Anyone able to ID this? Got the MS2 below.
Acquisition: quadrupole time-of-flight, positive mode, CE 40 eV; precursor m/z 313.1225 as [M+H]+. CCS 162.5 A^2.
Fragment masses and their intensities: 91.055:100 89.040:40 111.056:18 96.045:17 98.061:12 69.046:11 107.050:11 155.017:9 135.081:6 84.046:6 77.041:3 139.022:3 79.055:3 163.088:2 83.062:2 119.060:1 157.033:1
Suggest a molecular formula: C14H20N2O4S. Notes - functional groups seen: lactam, sulfonamide, benzene ring. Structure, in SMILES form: CCOCc1cccc(S(=O)(=O)NC2CC(=O)N(C)C2)c1.
